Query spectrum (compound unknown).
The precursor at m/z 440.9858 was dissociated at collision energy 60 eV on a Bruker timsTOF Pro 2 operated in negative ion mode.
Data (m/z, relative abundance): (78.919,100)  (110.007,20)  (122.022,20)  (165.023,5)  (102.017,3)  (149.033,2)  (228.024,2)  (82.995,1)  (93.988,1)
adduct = [M+HCOO]-
precursor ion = C13H13BrF3N4O3S-
fragments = 110.007 C5H4NS-; 78.919 Br-
formula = C12H12BrF3N4OS
rdbe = 7
smiles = Cn1ncc(C(F)(F)F)c1CNC(=O)NCc1ccc(Br)s1
